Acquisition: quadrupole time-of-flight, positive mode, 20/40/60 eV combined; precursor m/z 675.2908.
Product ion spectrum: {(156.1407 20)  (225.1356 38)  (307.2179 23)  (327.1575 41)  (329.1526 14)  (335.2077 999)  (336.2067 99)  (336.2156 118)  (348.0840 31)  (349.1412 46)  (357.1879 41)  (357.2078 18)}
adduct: [2M+Na]+
neutral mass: 326.1510
precursor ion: C30H46Cl2N8NaO4+
formula: C15H23ClN4O2
rdbe: 6
groups: urea, piperidine, pyrazole, aryl chloride
smiles: Cn1cc(Cl)c(CNC(=O)N2CCC(OC3CCC3)CC2)n1
